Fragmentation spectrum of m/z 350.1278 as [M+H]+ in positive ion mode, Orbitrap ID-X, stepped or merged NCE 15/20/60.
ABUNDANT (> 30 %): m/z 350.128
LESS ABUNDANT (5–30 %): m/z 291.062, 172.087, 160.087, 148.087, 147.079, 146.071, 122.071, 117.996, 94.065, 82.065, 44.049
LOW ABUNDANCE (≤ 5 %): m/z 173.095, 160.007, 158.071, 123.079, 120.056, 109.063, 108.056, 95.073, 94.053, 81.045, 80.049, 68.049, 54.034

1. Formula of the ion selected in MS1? C15H20N5O3S+
2. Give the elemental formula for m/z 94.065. C6H8N+
3. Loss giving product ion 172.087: C5H10N2O3S
4. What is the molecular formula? C15H19N5O3S
5. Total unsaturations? 9
6. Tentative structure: Cc1noc(C)c1S(=O)(=O)N1CC2CN(c3cnccn3)CC2C1
